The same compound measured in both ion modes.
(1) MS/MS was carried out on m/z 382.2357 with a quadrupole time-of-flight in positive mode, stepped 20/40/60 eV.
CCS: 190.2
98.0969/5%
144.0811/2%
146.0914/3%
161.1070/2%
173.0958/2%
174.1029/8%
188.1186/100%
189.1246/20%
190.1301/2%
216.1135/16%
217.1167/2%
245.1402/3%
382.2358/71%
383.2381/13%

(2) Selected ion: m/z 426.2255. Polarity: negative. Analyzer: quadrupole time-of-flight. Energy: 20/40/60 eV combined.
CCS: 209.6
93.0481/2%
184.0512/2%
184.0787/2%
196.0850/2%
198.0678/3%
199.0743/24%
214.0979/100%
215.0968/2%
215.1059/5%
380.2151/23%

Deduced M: 381.2284 from 382.2357 as [M+H]+, 381.2273 from 426.2255 as [M+HCOO]-.
Chemical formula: C20H27N7O
Peak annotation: from the [M+H]+ precursor, 245.1402 C13H17N4O+, 216.1135 C12H14N3O+, 188.1186 C11H14N3+, 174.1029 C10H12N3+, 98.0969 C6H12N+
Annotation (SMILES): Cc1nc2c(c(C)nn2C)c(C)c1CC(=O)N1CCCC(Cn2ccnn2)C1
